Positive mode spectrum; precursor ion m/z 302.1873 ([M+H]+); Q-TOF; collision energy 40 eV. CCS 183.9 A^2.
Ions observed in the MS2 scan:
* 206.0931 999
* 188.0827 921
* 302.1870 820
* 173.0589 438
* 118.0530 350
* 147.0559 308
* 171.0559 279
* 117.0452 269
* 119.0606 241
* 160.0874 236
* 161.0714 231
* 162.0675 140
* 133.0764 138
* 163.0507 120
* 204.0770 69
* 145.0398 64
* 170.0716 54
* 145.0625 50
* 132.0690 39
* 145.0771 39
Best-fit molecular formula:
C17H23N3O2
What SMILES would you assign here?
O=C(NCCOC1CCCCCC1)c1ccc2nccn2c1
